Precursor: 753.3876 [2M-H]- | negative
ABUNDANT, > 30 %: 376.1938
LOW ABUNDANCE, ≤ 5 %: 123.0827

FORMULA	C24H27NO3
SMILES	O=C(O)C1CCC(CC(=O)N2Cc3ccccc3CC2c2ccccc2)CC1
NAME	4-[2-oxo-2-(3-phenyl-1,2,3,4-tetrahydroisoquinolin-2-yl)ethyl]cyclohexane-1-carboxylic acid
INSTRUMENT	Bruker timsTOF Pro 2
COLLISION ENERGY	20/40/60 eV combined
CCS	279.6
